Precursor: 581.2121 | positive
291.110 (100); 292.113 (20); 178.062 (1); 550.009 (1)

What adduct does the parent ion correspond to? [2M+H]+
Provide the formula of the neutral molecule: C13H14N4O4
What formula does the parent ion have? C26H29N8O8+
Structure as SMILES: Cn1nnc2cc(C(=O)NC3CCOC3C(=O)O)ccc21
Instrument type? Bruker timsTOF Pro 2
Collision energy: 20 eV
CCS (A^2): 215.2
